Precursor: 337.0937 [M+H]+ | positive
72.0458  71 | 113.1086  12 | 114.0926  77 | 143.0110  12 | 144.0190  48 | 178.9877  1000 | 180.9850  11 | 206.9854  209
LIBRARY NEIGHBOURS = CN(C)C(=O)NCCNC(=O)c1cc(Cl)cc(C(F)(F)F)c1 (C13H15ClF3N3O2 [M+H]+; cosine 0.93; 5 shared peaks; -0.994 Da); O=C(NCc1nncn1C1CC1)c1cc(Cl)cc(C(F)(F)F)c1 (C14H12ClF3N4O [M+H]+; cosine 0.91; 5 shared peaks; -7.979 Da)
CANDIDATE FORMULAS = C8H22FN4O3PS2 (+2.8 ppm), C14H19ClF2N2OS (-3.1 ppm), C14H16ClF3N2O2 (+3.5 ppm), C14H18F2O5S (+6.3 ppm); 94 CHNOPSFCl formulas within 10 ppm
FORMULA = C14H16ClF3N2O2
SMILES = CN(C)C(=O)CCCNC(=O)c1cc(Cl)cc(C(F)(F)F)c1
INSTRUMENT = Bruker timsTOF Pro 2
COLLISION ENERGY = 60 eV
CCS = 178.5
